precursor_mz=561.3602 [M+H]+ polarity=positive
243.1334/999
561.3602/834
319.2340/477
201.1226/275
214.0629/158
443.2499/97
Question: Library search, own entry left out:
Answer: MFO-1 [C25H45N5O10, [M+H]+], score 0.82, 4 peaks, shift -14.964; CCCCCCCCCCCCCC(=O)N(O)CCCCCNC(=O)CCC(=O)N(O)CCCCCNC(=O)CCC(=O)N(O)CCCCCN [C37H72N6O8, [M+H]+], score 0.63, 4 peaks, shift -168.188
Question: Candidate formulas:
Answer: C25H48N6O8 (-0.8 ppm), C30H50F2O7 (+0.8 ppm), C31H46F2N4O3 (-1.6 ppm), C21H52N8O5S2 (+4.8 ppm); 90 CHNOPSFCl formulas within 5 ppm
Question: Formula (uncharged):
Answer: C25H48N6O8
Question: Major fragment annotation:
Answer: 443.2499 C20H35N4O7+; 319.2340 C14H31N4O4+; 243.1334 C11H19N2O4+; 201.1226 C9H17N2O3+
Question: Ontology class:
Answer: Organic acids and derivatives > Carboxylic acids and derivatives > Carboxylic acid derivatives
Question: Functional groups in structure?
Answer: amide; primary amine
Question: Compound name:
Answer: deferoxamine
Question: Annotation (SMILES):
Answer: C(CN)CCCN(O)C(=O)CCC(=O)NCCCCCN(O)C(=O)CCC(=O)NCCCCCN(O)C(C)=O
Question: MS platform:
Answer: Orbitrap ID-X
Question: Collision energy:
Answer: NCE 20
